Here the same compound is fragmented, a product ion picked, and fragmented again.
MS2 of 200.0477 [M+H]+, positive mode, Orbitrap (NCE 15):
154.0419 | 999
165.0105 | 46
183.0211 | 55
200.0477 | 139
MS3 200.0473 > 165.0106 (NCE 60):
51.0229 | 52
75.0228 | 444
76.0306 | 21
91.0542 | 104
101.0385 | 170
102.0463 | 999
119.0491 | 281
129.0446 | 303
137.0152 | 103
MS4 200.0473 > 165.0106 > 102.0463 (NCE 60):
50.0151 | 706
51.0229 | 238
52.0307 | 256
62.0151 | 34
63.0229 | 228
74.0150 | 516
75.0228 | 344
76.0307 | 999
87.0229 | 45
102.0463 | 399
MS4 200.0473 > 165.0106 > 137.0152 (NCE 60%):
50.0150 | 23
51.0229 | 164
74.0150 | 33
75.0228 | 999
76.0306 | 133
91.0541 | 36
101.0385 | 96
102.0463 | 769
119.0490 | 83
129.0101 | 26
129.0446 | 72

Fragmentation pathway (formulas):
C9H11ClNO2+ -(H5NO)-> C9H6ClO+ -(CClO)-> C8H6+
C9H11ClNO2+ -(H5NO)-> C9H6ClO+ -(CO)-> C8H6Cl+
Which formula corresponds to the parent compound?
C9H10ClNO2
Is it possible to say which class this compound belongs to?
Carboxylic acids and derivatives / Amino acids, peptides, and analogues
SMILES:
NC(Cc1ccc(Cl)cc1)C(=O)O
Proper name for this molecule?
Fenclonine
